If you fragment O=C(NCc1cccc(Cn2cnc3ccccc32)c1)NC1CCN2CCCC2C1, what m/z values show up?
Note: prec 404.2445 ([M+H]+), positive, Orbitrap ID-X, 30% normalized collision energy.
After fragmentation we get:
#1 141.1388 (999) C8H17N2+
#2 124.1122 (377) C8H14N+
#3 122.0965 (107) C8H12N+
#4 264.1135 (105) C16H14N3O+
#5 167.1181 (104) C9H15N2O+
#6 238.1344 (65) C15H16N3+
#7 404.2447 (59) C24H30N5O+
#8 165.1025 (37) C9H13N2O+
#9 286.1918 (28) C17H24N3O+
